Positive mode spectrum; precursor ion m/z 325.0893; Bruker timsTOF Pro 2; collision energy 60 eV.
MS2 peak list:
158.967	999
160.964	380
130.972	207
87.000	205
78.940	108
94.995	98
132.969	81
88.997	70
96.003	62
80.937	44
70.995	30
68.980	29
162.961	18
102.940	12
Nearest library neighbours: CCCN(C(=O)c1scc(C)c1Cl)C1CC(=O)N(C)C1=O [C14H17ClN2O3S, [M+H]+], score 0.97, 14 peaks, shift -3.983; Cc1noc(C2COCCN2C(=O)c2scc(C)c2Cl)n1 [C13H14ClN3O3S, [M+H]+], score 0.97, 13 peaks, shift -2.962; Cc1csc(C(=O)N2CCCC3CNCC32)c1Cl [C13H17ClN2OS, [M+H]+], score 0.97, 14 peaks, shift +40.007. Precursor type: [M+H]+. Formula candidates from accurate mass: C9H20ClF2N2O4P (+0.9 ppm), C14H17ClN4OS (+2.7 ppm), C20H9FN4 (+2.8 ppm), C13H22Cl2N2OS (-3.0 ppm), C18H19Cl2F (-8.5 ppm); 78 CHNOPSFCl formulas within 10 ppm. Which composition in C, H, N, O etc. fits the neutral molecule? C14H17ClN4OS. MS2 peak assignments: 158.967 C6H4ClOS+, 130.972 C5H4ClS+, 96.003 C5H4S+, 94.995 C5H3S+. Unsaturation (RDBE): 8. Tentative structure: Cc1csc(C(=O)N2CCC(Cn3ccnn3)CC2)c1Cl.
